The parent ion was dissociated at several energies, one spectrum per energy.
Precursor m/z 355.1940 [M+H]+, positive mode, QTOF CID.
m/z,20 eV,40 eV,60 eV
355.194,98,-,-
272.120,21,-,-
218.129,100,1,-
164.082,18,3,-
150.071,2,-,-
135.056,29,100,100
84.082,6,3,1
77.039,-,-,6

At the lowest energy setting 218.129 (C12H16N3O+) is the base peak; at the highest, 135.056 (C7H7N2O+) is.
Assigned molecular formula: C20H23FN4O. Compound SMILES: C1CCc2[nH]nc(C(=O)N3CCC(N4CCc5cc(F)ccc54)CC3)c21.
